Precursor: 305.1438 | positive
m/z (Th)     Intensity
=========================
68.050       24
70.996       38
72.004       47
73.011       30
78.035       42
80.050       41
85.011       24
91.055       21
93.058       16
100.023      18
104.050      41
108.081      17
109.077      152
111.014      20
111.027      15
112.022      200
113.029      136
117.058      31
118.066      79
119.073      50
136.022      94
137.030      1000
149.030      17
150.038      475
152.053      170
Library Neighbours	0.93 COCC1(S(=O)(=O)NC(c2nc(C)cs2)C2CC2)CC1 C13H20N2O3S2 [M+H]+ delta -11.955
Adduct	[M+H]+
Candidate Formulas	C10H15F3N8 (-2.1 ppm), C15H20N4OS (+2.4 ppm), C10H20F4N4S (+6.7 ppm); 32 CHNOPSFCl formulas within 10 ppm
Formula	C15H20N4OS
Fragments	152.053 C8H10NS+; 150.038 C8H8NS+; 137.030 C7H7NS+; 112.022 C5H6NS+; 109.077 C6H9N2+
Name	N-[cyclopropyl(4-methyl-1,3-thiazol-2-yl)methyl]-2-(1,5-dimethyl-1H-pyrazol-4-yl)acetamide
Smiles	Cc1csc(C(NC(=O)Cc2cnn(C)c2C)C2CC2)n1
Instrument	Bruker timsTOF Pro 2
Collision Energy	60 eV
Ccs	172.0
